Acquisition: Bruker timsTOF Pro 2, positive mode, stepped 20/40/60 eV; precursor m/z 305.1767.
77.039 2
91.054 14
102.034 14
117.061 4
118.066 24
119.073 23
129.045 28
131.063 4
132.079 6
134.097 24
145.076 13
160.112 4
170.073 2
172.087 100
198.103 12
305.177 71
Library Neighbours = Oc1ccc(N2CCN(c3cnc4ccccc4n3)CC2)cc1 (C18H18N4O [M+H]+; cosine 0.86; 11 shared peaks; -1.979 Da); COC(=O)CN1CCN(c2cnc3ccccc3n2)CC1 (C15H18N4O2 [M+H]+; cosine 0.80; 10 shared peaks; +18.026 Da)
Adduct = [M+H]+
Formula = C19H20N4
Fragments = 172.087 C10H10N3+, 145.076 C9H9N2+, 134.097 C9H12N+, 129.045 C8H5N2+, 119.073 C8H9N+, 118.066 C8H8N+, 102.034 C7H4N+, 91.054 C7H7+
Rdbe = 12
Smiles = Cc1cccc(N2CCN(c3cnc4ccccc4n3)CC2)c1
